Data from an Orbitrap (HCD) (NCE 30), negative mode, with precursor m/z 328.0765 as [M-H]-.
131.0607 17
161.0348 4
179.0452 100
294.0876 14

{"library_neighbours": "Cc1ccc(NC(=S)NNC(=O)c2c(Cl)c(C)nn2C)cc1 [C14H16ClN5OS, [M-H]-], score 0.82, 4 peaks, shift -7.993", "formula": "C16H15N3O3S", "precursor_ion": "C16H14N3O3S-", "fragments": "179.0452 C8H7N2O3-, 161.0348 C8H5N2O2-", "rdbe": "11", "smiles": "Cc1cccc(NC(=S)NNC(=O)c2ccc3c(c2)OCO3)c1"}
